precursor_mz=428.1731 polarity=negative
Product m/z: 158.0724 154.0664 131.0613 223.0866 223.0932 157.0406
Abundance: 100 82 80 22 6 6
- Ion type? [M+HCOO]-
- Formula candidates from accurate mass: C23H21N5O (+0.7 ppm), C15H22F5N5O (+1.2 ppm), C16H27F2NO7 (-1.7 ppm), C21H26N3O2P (-3.6 ppm), C10H25F4N7O2S (+5.8 ppm); 67 CHNOPSFCl formulas within 10 ppm
- Top-ranked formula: C23H21N5O
- Major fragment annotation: 158.0724 C9H8N3-, 154.0664 C11H8N-, 131.0613 C8H7N2-
- What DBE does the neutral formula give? 16
- Top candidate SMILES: CC(NC(=O)Nc1cnn(-c2ccccc2)c1)c1ccc(-c2ccncc2)cc1
- Identity: 3-(1-phenyl-1H-pyrazol-4-yl)-1-{1-[4-(pyridin-4-yl)phenyl]ethyl}urea
- Instrument: Bruker timsTOF Pro 2
- Which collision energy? 40 eV
- Collision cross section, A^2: 218.4
